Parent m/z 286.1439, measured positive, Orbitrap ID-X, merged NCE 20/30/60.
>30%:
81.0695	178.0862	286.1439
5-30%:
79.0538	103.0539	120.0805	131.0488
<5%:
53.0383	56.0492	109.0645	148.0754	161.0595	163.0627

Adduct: [M+H-H2O]+
Neutral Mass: 303.1471
Precursor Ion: C17H20NO3+
Fragments: 178.0862 C10H12NO2+; 148.0754 C9H10NO+; 131.0488 C9H7O+; 120.0805 C8H10N+; 109.0645 C7H9O+; 103.0539 C8H7+; 81.0695 C6H9+; 79.0538 C6H7+
Formula: C17H21NO4
Rdbe: 8
Groups: amide, alcohol, benzene ring
Smiles: CC(O)(CNC(=O)C1CC=CCC1)c1ccc2c(c1)OCO2
